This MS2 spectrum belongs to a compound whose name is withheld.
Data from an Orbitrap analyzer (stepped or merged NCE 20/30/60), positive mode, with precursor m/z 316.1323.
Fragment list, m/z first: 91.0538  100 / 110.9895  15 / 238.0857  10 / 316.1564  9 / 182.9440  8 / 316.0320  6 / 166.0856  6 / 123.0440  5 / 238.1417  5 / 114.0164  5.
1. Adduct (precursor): [M+H]+
2. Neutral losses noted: C6H6 (benzene) to 238.0857
3. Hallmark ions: 91.0538 = benzyl/tropylium
4. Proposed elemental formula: C21H17NO2
5. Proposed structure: N#Cc1c(OCc2ccccc2)cccc1OCc1ccccc1
6. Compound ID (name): 2,6-DIBENZYLOXYBENZONITRILE
